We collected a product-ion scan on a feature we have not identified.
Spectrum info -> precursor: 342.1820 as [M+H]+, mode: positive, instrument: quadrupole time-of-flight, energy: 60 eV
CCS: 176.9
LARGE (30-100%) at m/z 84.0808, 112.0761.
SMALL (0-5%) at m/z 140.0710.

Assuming [M+H]+, what neutral mass results? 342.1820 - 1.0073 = 341.1747 Da.
41 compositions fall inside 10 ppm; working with C19H23N3O3 (+2.3 ppm; RDBE 10).
Key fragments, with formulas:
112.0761 C6H10NO+, loss of C13H14N2O2
84.0808 C5H10N+, loss of C14H14N2O3; tetrahydropyridinium (piperidine type)
These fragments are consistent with 1-{2-[2-(1,3-benzoxazol-2-yl)piperidin-1-yl]-2-oxoethyl}piperidin-2-one, C19H23N3O3 (O=C1CCCCN1CC(=O)N1CCCCC1c1nc2ccccc2o1).
